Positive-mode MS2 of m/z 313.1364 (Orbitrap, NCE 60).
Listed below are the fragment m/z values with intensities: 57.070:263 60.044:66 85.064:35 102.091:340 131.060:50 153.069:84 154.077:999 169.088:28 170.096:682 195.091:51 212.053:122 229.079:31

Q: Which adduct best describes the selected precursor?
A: [M+H]+
Q: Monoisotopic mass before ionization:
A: 312.1296
Q: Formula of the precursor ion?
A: C18H21N2OS+
Q: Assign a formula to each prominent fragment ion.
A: 212.053 C13H10NS+, 170.096 C12H12N+, 154.077 C12H10+, 153.069 C12H9+, 102.091 C5H12NO+, 85.064 C5H9O+, 60.044 C2H6NO+, 57.070 C4H9+
Q: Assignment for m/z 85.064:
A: C5H9O+
Q: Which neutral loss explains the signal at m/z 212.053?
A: C5H11NO
Q: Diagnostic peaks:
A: 57.070 = butyl cation
Q: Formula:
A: C18H20N2OS
Q: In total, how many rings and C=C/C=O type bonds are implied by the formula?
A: 10
Q: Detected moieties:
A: amide, aniline nitrogen, benzene ring
Q: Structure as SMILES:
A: c12cccc3c1c(ccc2NC(=S)NC(=O)CC(C)C)CC3
